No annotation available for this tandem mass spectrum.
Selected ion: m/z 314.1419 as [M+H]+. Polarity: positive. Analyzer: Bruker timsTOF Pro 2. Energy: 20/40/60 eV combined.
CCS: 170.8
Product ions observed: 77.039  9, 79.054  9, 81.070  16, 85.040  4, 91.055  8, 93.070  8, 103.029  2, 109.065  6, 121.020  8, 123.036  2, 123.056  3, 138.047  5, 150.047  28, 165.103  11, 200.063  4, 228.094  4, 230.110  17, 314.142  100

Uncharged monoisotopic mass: 313.1339
The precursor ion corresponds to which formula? C16H17FN5O+
Base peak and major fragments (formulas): 230.110 C13H13FN3+; 165.103 C9H13N2O+; 150.047 C7H5FN3+; 121.020 C6H2FN2+; 93.070 C7H9+; 91.055 C7H7+; 81.070 C6H9+; 79.054 C6H7+
Assign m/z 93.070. C7H9+
Single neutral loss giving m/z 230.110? C3H4N2O
Molecular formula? C16H16FN5O
Unsaturation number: 11
What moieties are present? aniline nitrogen, nitrile, pyridine, pyrrolidine, aryl fluoride
2D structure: Cc1noc(C23CCCC2CN(c2ncc(C#N)cc2F)C3)n1
